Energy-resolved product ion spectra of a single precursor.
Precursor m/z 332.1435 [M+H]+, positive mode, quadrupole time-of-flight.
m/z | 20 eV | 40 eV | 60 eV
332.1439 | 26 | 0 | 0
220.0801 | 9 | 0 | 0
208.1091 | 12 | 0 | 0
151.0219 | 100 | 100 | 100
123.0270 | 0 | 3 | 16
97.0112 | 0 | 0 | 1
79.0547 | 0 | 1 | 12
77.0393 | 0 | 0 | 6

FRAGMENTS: 208.1091 C10H14N3O2+; 151.0219 C8H7OS+; 123.0270 C7H7S+
FORMULA: C17H21N3O2S
SMILES: CC(C)c1nc(C2CCCN2C(=O)c2cc3c(s2)CCC3)no1
NAME: 3-(1-{4H,5H,6H-cyclopenta[b]thiophene-2-carbonyl}pyrrolidin-2-yl)-5-(propan-2-yl)-1,2,4-oxadiazole
